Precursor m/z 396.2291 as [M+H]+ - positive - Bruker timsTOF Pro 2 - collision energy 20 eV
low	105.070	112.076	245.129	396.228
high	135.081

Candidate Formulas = C13H30FN9O2S (-2.3 ppm), C23H29N3O3 (+2.4 ppm), C20H30F5NO (-7.4 ppm), C21H28F3N3O (+8.5 ppm), C19H25N9O (+9.2 ppm); 53 CHNOPSFCl formulas within 10 ppm
Formula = C23H29N3O3
Name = N4-benzyl-N1-[(2-methoxy-4-methylphenyl)methyl]piperidine-1,4-dicarboxamide
Smiles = N(Cc1ccc(C)cc1OC)C(=O)N1CCC(C(=O)NCc2ccccc2)CC1
